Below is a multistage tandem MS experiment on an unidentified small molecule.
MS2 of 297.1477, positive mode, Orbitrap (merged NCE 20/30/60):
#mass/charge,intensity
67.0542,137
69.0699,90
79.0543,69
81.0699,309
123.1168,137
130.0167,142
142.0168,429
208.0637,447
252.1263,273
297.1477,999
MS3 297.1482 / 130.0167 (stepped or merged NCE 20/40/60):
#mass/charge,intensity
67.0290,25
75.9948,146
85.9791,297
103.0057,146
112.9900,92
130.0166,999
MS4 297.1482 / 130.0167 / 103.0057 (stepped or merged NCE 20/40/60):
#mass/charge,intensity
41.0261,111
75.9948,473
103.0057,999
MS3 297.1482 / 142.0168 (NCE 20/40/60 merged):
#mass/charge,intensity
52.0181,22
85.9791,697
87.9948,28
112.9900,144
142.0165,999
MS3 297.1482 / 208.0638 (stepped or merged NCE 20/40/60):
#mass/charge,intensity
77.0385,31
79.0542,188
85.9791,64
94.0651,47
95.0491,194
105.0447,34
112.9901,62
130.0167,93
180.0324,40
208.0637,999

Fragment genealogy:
C14H22ClN4O+, minus C10H17NO gives C4H5ClN3+, minus CHN gives C3H4ClN2+
C14H22ClN4O+, minus C9H17NO gives C5H5ClN3+
C14H22ClN4O+, minus C4H11NO gives C10H11ClN3+
{"adduct": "[M+H]+", "formula": "C14H21ClN4O", "smiles": "CC(C)(CC1CCCN(c2ncncc2Cl)C1)C(N)=O", "name": "3-[1-(5-chloropyrimidin-4-yl)piperidin-3-yl]-2,2-dimethylpropanamide"}
